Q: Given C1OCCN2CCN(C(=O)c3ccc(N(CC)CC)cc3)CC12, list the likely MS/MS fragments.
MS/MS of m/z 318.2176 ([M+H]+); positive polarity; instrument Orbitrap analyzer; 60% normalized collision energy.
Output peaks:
m=79.0541;h=69 = C6H7+
m=91.0541;h=49 = C7H7+
m=93.0697;h=49 = C7H9+
m=105.0697;h=98 = C8H9+
m=112.0755;h=86 = C6H10NO+
m=118.0650;h=67 = C8H8N+
m=119.0729;h=78 = C8H9N+
m=120.0806;h=115 = C8H10N+
m=133.0885;h=165 = C9H11N+
m=148.0756;h=233 = C9H10NO+
m=148.1120;h=73 = C10H14N+
m=176.1071;h=1000 = C11H14NO+
